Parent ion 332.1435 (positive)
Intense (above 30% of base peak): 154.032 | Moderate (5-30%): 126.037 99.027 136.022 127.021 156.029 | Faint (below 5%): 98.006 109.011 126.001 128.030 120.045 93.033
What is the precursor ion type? [M+H]+
Which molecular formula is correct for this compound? C17H21N3O2S
Interpreted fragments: 154.032 C7H8NOS+; 136.022 C7H6NS+; 126.037 C6H8NS+
Rings/DBs: 9
Moieties: amide, phenol, aniline nitrogen, benzene ring, piperazine, thiazole
Compound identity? 2-{4-[4-(propan-2-yl)-1,3-thiazole-5-carbonyl]piperazin-1-yl}phenol
Putative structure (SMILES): c1(C(C)C)ncsc1C(=O)N1CCN(c2ccccc2O)CC1
Instrument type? Bruker timsTOF Pro 2
CE: 40 eV
CCS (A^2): 182.5
